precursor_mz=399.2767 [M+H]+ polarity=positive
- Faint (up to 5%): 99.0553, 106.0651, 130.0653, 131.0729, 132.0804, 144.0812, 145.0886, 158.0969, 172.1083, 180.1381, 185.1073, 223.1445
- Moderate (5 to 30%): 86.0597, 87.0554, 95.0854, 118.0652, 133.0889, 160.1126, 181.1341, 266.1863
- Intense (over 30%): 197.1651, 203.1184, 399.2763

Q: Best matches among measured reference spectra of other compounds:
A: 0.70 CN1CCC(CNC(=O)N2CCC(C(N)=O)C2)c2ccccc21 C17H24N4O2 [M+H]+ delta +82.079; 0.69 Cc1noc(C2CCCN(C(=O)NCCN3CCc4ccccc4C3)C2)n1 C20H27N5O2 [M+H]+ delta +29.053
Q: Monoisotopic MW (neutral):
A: 398.2682
Q: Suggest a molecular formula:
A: C23H34N4O2
Q: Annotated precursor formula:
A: C23H35N4O2+
Q: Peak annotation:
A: 203.1184 C12H15N2O+; 197.1651 C11H21N2O+; 181.1341 C10H17N2O+; 118.0652 C8H8N+; 86.0597 C4H8NO+
Q: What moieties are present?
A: amide; aniline nitrogen; urea; benzene ring; piperazine
Q: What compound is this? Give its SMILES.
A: c1ccc2c(c1)N(CCNC(=O)N1CCN(C(C)=O)C3(CCCCC3)C1)C(C)C2
Q: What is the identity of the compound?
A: 1-acetyl-N-[2-(2-methyl-2,3-dihydro-1H-indol-1-yl)ethyl]-1,4-diazaspiro[5.5]undecane-4-carboxamide
Q: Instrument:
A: Bruker timsTOF Pro 2
Q: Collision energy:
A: stepped 20/40/60 eV
Q: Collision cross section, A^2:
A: 199.9
